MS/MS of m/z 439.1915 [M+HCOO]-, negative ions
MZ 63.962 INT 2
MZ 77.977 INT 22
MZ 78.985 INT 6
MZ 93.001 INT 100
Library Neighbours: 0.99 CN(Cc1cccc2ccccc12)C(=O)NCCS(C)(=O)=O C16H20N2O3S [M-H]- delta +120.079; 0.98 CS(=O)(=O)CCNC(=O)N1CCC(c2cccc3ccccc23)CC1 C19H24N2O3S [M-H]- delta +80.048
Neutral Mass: 394.1926
Formula: C20H30N2O4S
Smiles: O=S(C)(=O)CC(NC(=O)N1CC(C)(C)OC2(CCCC2)C1)c1ccccc1
Instrument: Bruker timsTOF Pro 2
Collision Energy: 60 eV
Ccs: 202.8
